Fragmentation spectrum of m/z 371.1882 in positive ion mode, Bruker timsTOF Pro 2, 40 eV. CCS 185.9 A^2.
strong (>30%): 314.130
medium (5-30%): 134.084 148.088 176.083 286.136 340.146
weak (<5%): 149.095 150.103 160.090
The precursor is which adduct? [M+H]+. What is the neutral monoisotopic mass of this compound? 370.1805. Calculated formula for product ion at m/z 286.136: C16H17FN3O+. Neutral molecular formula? C20H23FN4O2. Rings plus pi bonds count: 11. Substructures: amide; tertiary amine; aniline nitrogen; benzene ring; pyridine; piperazine; aryl fluoride. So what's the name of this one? 5-fluoro-N-{[2-(4-methylpiperazin-1-yl)pyridin-4-yl]methyl}-2,3-dihydro-1-benzofuran-2-carboxamide. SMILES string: CN1CCN(c2cc(CNC(=O)C3Cc4cc(F)ccc4O3)ccn2)CC1.
